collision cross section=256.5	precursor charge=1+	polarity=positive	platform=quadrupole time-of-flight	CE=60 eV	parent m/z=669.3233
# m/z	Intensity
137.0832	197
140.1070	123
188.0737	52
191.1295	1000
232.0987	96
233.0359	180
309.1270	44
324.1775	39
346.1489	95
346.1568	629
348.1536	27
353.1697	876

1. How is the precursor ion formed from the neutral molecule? [2M+Na]+
2. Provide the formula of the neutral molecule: C16H25N3O2S
3. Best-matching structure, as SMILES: CCNC(=O)c1cc(NC(=O)N2CCCCCCC2)c(C)s1
